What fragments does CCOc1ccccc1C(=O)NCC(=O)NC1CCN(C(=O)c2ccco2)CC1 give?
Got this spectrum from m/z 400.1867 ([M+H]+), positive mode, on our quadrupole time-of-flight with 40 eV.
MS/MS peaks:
tall at m/z 121.065 [C8H9O+],149.060 [C9H9O2+].
medium at m/z 121.029 [C7H5O2+],131.050 [C9H7O+],178.087 [C10H12NO2+].
short at m/z 93.034 [C6H5O+],93.070 [C7H9+],95.013 [C5H3O2+],103.055 [C8H7+],206.082 [C11H12NO3+].
